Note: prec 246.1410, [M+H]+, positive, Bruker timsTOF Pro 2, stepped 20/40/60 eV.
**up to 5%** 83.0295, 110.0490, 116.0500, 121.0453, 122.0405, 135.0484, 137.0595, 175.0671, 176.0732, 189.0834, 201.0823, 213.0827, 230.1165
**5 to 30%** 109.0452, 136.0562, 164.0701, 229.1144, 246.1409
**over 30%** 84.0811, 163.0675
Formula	C14H16FN3
Smiles	Fc1cccc(-c2c[nH]c(C3CCCCN3)n2)c1
